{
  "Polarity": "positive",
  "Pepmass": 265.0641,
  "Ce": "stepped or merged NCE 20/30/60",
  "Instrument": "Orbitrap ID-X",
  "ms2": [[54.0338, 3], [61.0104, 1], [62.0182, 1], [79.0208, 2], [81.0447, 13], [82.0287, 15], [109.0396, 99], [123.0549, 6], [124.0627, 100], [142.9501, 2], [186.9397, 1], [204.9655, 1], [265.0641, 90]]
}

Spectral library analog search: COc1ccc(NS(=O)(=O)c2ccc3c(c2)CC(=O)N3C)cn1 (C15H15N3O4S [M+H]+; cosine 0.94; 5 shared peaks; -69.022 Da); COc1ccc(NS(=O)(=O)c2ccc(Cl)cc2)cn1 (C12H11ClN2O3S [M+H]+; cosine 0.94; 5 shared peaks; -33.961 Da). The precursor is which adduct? [M+H]+. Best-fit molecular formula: C12H12N2O3S. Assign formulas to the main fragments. 124.0627 C6H8N2O+, 109.0396 C5H5N2O+, 81.0447 C4H5N2+. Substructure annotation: methoxy; sulfonamide; benzene ring; pyridine. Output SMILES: COc1ccc(NS(=O)(=O)c2ccccc2)cn1. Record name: N-(6-methoxy-3-pyridinyl)benzenesulfonamide.
